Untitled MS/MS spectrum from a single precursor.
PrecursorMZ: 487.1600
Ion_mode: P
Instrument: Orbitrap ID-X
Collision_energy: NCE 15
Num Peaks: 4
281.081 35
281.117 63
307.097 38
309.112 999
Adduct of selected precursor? [M+H-H2O]+
So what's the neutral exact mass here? 504.1632
Precursor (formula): C25H27O10+
What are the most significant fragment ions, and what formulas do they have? 309.112 C19H17O4+; 307.097 C19H15O4+; 281.117 C18H17O3+
Give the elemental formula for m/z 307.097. C19H15O4+
Mass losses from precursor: C6H12O6 (a hexose) to 307.097
Formula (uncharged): C25H28O11
Total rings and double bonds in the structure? 12
Class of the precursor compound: 2-arylbenzofuran flavonoids
State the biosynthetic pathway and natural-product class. Shikimates and Phenylpropanoids > Lignans > Neolignans
Q: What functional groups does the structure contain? alcohol; methoxy; glycoside; benzene ring; furan
Translate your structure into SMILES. COc1cc(C(O)CCOC2OC(CO)C(O)C(O)C2O)cc2cc(-c3ccc4c(c3)OCO4)oc12
